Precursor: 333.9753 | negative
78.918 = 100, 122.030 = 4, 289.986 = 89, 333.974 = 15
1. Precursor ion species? [M-H]-
2. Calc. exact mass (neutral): 334.9827
3. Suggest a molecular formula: C11H14BrNO4S
4. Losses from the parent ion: CO2 (carbon dioxide) to 289.986
5. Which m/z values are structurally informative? 78.918 = bromide
6. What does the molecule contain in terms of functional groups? carboxylic acid, sulfonamide, benzene ring, aryl bromide
7. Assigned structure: Cc1c(C(=O)O)cc(Br)cc1S(=O)(=O)NCCC
8. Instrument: Bruker timsTOF Pro 2
9. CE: 20 eV
10. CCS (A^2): 167.8
